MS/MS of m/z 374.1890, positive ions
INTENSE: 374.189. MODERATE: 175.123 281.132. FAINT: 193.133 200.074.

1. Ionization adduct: [M+H]+
2. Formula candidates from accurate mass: C20H27N3O2S (-1.8 ppm), C14H26F3N3O5 (-2.0 ppm), C16H30ClF2NO4 (-3.8 ppm); 35 CHNOPSFCl formulas within 5 ppm
3. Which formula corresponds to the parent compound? C20H27N3O2S
4. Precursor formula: C20H28N3O2S+
5. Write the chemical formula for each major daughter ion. 281.132 C14H21N2O2S+, 175.123 C11H15N2+
6. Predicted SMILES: c1(C(C)C)nc(CC(=O)N2CCC(O)(Cc3ccncc3)CC2)sc1C
7. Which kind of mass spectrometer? Orbitrap ID-X
8. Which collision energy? NCE 15%
